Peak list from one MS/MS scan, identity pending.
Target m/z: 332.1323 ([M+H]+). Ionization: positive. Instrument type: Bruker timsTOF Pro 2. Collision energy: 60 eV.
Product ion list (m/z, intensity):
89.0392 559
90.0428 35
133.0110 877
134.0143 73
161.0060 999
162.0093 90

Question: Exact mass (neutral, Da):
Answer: 331.1242
Question: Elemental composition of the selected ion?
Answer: C18H22NO3S+
Question: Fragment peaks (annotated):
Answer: 161.0060 C9H5OS+; 133.0110 C8H5S+; 89.0392 C7H5+
Question: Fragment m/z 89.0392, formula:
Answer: C7H5+
Question: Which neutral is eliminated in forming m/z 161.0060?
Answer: C9H17NO2
Question: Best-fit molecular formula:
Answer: C18H21NO3S
Question: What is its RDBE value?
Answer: 9
Question: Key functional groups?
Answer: amide, benzene ring, thiophene
Question: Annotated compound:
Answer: 11-(1-benzothiophene-2-carbonyl)-3,8-dioxa-11-azaspiro[5.6]dodecane
Question: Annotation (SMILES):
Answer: O=C(c1cc2ccccc2s1)N1CCOCC2(CCOCC2)C1
